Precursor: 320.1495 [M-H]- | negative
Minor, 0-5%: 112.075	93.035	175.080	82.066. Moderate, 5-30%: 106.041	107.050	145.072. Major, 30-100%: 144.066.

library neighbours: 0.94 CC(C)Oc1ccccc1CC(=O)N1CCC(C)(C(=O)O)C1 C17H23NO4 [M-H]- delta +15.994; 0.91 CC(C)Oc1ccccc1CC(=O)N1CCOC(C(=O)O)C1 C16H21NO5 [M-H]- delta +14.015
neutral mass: 321.1576
formula: C17H23NO5
precursor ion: C17H22NO5-
groups: carboxylic acid, amide, phenol, benzene ring, morpholine
smiles: CC(C)(Cc1ccc(O)cc1)C(=O)N1CCOC(C)(C(=O)O)C1
name: 4-[3-(4-hydroxyphenyl)-2,2-dimethylpropanoyl]-2-methylmorpholine-2-carboxylic acid
instrument: Bruker timsTOF Pro 2
collision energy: 60 eV
ccs: 179.5
